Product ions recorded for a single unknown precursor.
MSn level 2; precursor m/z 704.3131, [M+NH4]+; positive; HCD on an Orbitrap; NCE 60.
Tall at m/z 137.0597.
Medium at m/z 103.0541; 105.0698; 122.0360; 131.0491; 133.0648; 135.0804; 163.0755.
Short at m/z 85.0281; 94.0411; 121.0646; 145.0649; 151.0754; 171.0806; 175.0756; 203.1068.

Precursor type [M+NH4]+; M(neutral) = 704.3131 - 18.0338 = 686.2793 Da.
Mass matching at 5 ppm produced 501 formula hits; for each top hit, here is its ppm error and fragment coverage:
C42H39FN2O6 +0.1 ppm, 100%
C33H50O11S2 -0.3 ppm, 100%
C32H46O16 +1.0 ppm, 100%
Tie-break: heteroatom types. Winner C32H46O16 (+1.0 ppm, RDBE 10); runner-up C33H50O11S2 needs more element kinds.
Key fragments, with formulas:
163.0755 C10H11O2+, loss of C22H39NO14
137.0597 C8H9O2+, loss of C24H41NO14
135.0804 C9H11O+, loss of C23H39NO15
133.0648 C9H9O+, loss of C23H41NO15
131.0491 C9H7O+, loss of C23H43NO15
122.0360 C7H6O2+, loss of C25H44NO14
103.0541 C8H7+, loss of C24H43NO16
Classification: Lignans, neolignans and related compounds / Lignan glycosides
Assigned: Secoisolariciresinol diglucoside / C32H46O16 / COc1cc(CC(COC2OC(CO)C(O)C(O)C2O)C(COC2OC(CO)C(O)C(O)C2O)Cc2ccc(O)c(OC)c2)ccc1O
